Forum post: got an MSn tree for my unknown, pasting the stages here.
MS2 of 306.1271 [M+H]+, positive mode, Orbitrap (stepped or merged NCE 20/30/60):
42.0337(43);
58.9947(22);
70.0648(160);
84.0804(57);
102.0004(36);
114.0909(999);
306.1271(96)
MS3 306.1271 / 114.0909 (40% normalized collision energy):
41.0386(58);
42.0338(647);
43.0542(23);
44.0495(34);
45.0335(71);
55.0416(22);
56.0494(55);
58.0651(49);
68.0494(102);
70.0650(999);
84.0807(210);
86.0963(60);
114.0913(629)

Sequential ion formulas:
C15H20N3O2S+, minus C9H8N2OS gives C6H12NO+
{"formula": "C15H19N3O2S", "smiles": "Cc1ccc(-c2nnc(SCCN3CCOCC3)o2)cc1"}
